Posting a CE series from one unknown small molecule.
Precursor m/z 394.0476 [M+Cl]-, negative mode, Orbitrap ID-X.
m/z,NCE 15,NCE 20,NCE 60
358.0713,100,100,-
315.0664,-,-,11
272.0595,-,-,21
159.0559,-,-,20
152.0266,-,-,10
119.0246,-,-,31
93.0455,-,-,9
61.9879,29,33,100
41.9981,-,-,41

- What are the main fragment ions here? 358.0713 C16H13ClN5O3-, 315.0664 C15H12ClN4O2-, 272.0595 C14H11ClN3O-, 159.0559 C9H7N2O-, 119.0246 C6H3N2O-, 41.9981 CNO-
- Best-fit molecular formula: C16H14ClN5O3
- Structure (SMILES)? NC(=O)c1ccc(NC(=O)c2ccc(Cl)c(N3CCNC3=O)c2)cn1
